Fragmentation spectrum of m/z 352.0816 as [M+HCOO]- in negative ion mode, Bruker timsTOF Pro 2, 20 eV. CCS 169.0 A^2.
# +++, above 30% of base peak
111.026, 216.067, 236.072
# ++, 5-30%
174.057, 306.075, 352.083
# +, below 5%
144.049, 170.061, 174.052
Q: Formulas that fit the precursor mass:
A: C13H13F4NO3 (+0.8 ppm), C6H13F4N7OS (-1.4 ppm), C11H18NO7P (+4.3 ppm); 54 CHNOPSFCl formulas within 10 ppm
Q: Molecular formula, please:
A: C13H13F4NO3
Q: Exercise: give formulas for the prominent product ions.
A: 236.072 C12H11FNO3-, 216.067 C12H10NO3-, 111.026 C6H4FO-
Q: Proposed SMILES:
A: O=C(COc1ccccc1F)N1CCC(O)(C(F)(F)F)C1
